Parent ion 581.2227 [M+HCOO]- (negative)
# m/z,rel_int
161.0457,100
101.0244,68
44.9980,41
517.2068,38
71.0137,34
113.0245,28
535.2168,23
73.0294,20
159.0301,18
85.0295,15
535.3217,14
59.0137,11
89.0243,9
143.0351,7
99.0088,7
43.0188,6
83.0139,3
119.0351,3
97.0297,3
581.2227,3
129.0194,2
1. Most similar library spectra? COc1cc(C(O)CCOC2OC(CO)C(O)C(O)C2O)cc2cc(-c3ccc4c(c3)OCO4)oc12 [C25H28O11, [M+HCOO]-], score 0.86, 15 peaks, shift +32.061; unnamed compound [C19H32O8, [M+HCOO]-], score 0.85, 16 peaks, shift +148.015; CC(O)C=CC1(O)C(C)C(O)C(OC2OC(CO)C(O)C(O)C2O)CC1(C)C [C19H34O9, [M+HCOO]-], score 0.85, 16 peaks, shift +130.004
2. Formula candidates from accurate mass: C27H36O11 (-2.4 ppm), C19H37ClN10O2S2 (+2.6 ppm), C23H33ClN8O5 (-3.3 ppm); 205 CHNOPSFCl formulas within 5 ppm
3. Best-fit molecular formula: C27H36O11
4. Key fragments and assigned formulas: 535.2168 C27H35O11-, 517.2068 C27H33O10-, 161.0457 C6H9O5-, 113.0245 C5H5O3-, 101.0244 C4H5O3-, 73.0294 C3H5O2-, 71.0137 C3H3O2-, 44.9980 CHO2-
5. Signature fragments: 113.0245 = hexuronic-acid or hexose ring fragment; 59.0137 = acetate or sugar cross-ring ion
6. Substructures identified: alcohol; methoxy; glycoside; benzene ring
7. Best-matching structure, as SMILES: COc1ccc(C2Oc3c(OC)cc(CCCO)cc3C2COC2OC(CO)C(O)C(O)C2O)cc1OC
8. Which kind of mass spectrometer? Orbitrap ID-X
9. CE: NCE 20%
